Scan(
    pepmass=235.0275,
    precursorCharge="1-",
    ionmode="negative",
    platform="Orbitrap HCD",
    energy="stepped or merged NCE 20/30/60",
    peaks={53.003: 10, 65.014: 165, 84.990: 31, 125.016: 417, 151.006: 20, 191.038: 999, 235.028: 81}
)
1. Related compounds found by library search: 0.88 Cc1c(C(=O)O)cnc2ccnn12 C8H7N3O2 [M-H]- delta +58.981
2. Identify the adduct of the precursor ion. [M-H]-
3. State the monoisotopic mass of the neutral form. 236.0353
4. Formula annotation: C11H9ClN2O2
5. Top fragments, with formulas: 191.038 C10H8ClN2-; 125.016 C7H6Cl-; 65.014 C3HN2-
6. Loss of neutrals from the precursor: CO2 (carbon dioxide) to 191.038
7. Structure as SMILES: O=C(O)c1cnn(Cc2ccc(Cl)cc2)c1
